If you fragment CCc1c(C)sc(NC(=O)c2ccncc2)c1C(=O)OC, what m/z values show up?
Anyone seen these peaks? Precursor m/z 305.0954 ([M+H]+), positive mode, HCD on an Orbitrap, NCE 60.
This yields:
79.041	636	C5H5N+
80.049	204	C5H6N+
107.036	123	C6H5NO+
194.027	133	C9H8NO2S+
229.043	161	C12H9N2OS+
230.051	418	C12H10N2OS+
258.046	231	C13H10N2O2S+
273.069	999	C14H13N2O2S+
